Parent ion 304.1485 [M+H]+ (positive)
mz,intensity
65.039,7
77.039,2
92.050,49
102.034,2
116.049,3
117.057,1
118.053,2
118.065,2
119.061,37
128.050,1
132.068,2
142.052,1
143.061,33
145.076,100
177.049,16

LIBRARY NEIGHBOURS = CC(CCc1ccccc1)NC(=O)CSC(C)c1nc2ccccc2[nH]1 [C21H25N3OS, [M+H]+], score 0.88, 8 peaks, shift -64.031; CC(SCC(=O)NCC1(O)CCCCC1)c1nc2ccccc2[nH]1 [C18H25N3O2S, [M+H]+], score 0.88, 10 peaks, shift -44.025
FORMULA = C16H21N3OS
FRAGMENTS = 177.049 C9H9N2S+; 145.076 C9H9N2+; 143.061 C9H7N2+; 119.061 C7H7N2+; 116.049 C8H6N+; 92.050 C6H6N+; 65.039 C5H5+
SMILES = CC(SCC(=O)NC1CCCC1)c1nc2ccccc2[nH]1
INSTRUMENT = Bruker timsTOF Pro 2
COLLISION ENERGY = 60 eV
CCS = 176.3
